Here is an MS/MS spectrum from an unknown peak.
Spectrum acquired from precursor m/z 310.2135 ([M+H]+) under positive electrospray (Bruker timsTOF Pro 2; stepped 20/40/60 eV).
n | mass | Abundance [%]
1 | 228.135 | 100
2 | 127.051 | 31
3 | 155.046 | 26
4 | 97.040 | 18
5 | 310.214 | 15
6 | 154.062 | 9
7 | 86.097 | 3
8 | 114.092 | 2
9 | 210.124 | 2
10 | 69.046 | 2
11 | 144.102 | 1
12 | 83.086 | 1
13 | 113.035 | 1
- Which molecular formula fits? C16H27N3O3
- SMILES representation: Cc1noc(COCC(=O)N(CC(C)C)C2CCCCC2)n1
- Which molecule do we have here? N-cyclohexyl-2-[(3-methyl-1,2,4-oxadiazol-5-yl)methoxy]-N-(2-methylpropyl)acetamide
